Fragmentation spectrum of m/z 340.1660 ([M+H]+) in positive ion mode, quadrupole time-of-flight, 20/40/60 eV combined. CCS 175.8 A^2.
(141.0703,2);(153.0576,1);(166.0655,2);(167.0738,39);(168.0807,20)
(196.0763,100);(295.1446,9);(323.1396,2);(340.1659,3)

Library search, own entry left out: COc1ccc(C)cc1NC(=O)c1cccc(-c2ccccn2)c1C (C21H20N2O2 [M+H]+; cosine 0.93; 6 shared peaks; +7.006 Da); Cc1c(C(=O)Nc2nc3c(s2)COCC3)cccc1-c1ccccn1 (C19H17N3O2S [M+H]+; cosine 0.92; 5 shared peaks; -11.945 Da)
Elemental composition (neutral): C19H21N3O3
Enter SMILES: c1cc(C(=O)N2CC(OC)CC2C(N)=O)c(C)c(-c2ccccn2)c1
Record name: (2S,4S)-4-methoxy-1-[2-methyl-3-(pyridin-2-yl)benzoyl]pyrrolidine-2-carboxamide
